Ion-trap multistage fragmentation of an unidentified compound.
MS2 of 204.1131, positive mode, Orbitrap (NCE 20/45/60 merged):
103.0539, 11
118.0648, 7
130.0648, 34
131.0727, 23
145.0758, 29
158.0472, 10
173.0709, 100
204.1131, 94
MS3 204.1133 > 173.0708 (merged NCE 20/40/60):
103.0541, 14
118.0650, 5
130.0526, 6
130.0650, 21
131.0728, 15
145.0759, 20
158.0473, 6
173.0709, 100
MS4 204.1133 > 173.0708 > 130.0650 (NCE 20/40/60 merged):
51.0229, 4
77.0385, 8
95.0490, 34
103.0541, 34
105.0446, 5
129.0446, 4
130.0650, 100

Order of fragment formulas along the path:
C11H14N3O+ -(CH5N)-> C10H9N2O+ -(CHNO)-> C9H8N+
What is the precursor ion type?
[M+H]+
Top-ranked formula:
C11H13N3O
Identified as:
Sumanirole
Structure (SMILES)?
CNC1Cc2cccc3[nH]c(=O)n(c23)C1
